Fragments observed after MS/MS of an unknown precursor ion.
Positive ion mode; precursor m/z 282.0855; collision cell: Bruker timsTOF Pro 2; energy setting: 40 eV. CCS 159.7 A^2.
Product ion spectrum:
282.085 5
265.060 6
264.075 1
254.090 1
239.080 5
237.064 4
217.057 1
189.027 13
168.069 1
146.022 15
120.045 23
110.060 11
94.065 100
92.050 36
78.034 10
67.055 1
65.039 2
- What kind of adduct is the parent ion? [M+H]+
- Monoisotopic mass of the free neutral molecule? 281.0776
- Write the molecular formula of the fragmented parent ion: C13H11F3N3O+
- Single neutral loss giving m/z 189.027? C6H7N
- What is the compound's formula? C13H10F3N3O
- Calc. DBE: 9
- Functional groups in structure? amide, pyridine, trifluoromethyl
- Write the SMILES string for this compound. Cc1ccc(C(=O)Nc2cc(C(F)(F)F)ccn2)cn1
